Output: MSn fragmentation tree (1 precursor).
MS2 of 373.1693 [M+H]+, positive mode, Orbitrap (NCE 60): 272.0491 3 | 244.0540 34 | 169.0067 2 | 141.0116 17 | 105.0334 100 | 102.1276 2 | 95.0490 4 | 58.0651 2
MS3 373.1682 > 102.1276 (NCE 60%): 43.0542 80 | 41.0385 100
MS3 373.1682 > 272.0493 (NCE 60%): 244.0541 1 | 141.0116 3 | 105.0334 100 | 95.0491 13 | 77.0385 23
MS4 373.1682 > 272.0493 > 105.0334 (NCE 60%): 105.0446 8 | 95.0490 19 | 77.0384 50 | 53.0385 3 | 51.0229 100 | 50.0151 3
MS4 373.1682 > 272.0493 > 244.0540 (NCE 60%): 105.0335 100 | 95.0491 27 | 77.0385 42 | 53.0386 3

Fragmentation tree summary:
C19H25N4O2S+ -(C13H9N3O2S)-> C6H16N+
C19H25N4O2S+ -(C6H15N)-> C13H10N3O2S+ -(C6H5N3OS)-> C7H5O+
C19H25N4O2S+ -(C6H15N)-> C13H10N3O2S+ -(CO)-> C12H10N3OS+
Formula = C19H24N4O2S
Smiles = CC(C)N(C(=O)CSc1ccc(NC(=O)c2ccccc2)nn1)C(C)C
